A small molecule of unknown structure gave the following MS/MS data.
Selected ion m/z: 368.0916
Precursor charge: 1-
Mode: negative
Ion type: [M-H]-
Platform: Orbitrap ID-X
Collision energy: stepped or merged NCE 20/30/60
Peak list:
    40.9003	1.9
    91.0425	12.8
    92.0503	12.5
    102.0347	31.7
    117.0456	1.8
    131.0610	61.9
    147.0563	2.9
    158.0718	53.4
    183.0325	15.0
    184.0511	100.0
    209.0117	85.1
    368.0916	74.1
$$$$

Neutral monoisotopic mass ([M-H]-): 368.0916 + 1.0073 = 369.0989 Da
Formula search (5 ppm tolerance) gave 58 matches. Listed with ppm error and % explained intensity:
C17H16N5O3P -0.5 ppm, 99%
C16H12FN7O3 +0.8 ppm, 99%
C18H16ClN5O2 -1.0 ppm, 99%
C13H17Cl2N9 +1.3 ppm, 99%
C15H19N3O6S -1.6 ppm, 99%
Tie-break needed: C18H16ClN5O2 = C13H17Cl2N9 on fragment coverage. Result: C18H16ClN5O2 (-1.0 ppm, RDBE 13).
What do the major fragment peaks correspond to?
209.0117 C9H6ClN2O2-, loss of C9H9N3
184.0511 C10H6N3O-, loss of C8H9ClN2O
158.0718 C9H8N3-, loss of C9H7ClN2O2
131.0610 C8H7N2-, loss of C10H8ClN3O2
102.0347 C7H4N-, loss of C11H11ClN4O2
Annotation: C(=O)(Cc1cnn(-c2ccccc2)n1)Nc1ccc(Cl)c(NC(C)=O)c1, C18H16ClN5O2
